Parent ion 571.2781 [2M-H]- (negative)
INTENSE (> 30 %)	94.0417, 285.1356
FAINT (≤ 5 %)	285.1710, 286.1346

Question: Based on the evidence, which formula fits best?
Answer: C15H18N4O2
Question: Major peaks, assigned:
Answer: 285.1356 C15H17N4O2-, 94.0417 C4H4N3-
Question: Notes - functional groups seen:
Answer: alcohol; urea; benzene ring
Question: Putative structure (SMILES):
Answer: O=C(Nc1ccnnc1)NC(CCCO)c1ccccc1
Question: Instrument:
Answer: Bruker timsTOF Pro 2
Question: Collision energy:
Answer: 20 eV
Question: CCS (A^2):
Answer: 235.8
